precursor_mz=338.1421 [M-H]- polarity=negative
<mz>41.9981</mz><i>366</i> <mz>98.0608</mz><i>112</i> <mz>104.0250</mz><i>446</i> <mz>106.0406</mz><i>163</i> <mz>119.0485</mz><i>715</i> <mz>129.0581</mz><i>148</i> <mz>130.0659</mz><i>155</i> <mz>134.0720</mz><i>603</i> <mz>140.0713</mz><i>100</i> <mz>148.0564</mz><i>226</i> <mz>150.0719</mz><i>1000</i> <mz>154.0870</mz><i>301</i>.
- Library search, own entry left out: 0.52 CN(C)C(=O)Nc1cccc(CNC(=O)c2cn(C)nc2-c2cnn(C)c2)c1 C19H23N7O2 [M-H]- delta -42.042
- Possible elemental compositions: C10H19F6N5O (0.0 ppm), C14H23F2NO6 (+0.1 ppm), C18H18FN5O (-0.5 ppm), C12H26ClN5O2S (-0.6 ppm), C10H20ClF2N9 (-1.3 ppm); 21 CHNOPSFCl formulas within 5 ppm
- What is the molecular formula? C18H18FN5O
- Main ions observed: 150.0719 C9H9FN-; 148.0564 C9H7FN-; 130.0659 C9H8N-; 106.0406 C5H4N3-; 104.0250 C5H2N3-; 41.9981 CNO-
- What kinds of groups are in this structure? amide, benzene ring, pyrazole, aryl fluoride
- Which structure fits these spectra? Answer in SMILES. Cn1cc(-c2nn(C)cc2C(=O)Nc2ccc(F)c(C3CC3)c2)cn1
- Instrument: Orbitrap ID-X
- CE: NCE 60
